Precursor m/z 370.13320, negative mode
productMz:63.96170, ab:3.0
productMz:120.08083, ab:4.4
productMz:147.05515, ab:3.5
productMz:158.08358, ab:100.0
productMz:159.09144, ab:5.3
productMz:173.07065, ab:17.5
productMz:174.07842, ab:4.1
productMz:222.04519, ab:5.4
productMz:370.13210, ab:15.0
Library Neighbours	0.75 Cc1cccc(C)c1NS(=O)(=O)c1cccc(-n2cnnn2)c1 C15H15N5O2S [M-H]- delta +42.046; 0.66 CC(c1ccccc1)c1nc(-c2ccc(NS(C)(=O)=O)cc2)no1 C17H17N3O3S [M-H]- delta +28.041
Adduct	[M-H]-
Neutral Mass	371.1416
Formula	C18H21N5O2S
Fragments	120.08083 C8H10N-
Name	N-(2,6-dimethylphenyl)-2,4,6-trimethyl-3-(1H-tetraazol-1-yl)benzenesulfonamide
Smiles	Cc1cccc(C)c1NS(=O)(=O)c1c(C)cc(C)c(-n2cnnn2)c1C
Instrument	Orbitrap ID-X
Collision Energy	stepped or merged NCE 20/30/60
